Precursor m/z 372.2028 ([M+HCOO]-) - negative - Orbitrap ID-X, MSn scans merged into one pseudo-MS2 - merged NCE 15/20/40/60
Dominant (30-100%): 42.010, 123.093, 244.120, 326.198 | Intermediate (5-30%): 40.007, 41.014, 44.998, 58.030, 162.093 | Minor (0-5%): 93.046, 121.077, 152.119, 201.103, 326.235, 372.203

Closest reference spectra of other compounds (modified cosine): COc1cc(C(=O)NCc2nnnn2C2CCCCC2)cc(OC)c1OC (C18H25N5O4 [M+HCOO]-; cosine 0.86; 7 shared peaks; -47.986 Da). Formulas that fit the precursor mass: C17H29NO5 (+0.1 ppm), C15H31F2NO2S (+0.7 ppm), C11H30N5O4P (+3.2 ppm), C18H25N5O (-4.0 ppm), C10H27ClFN9 (-4.9 ppm); 12 CHNOPSFCl formulas within 5 ppm. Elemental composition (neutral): C18H25N5O. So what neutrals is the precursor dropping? CH2O2 (formic acid from the adduct) to 326.198. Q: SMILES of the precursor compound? O=C(CCCc1ccccc1)NCc1nnnn1C1CCCCC1.
